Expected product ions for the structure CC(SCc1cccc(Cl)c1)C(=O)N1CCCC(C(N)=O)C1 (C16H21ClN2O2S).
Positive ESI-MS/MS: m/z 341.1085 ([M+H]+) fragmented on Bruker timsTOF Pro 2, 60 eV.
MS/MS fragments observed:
84.081	14 = C5H10N+
89.039	8 = C7H5+
90.047	4 = C7H6+
99.000	7
112.077	5 = C6H10NO+
115.055	3
116.062	6
125.016	100 = C5H5N2S+
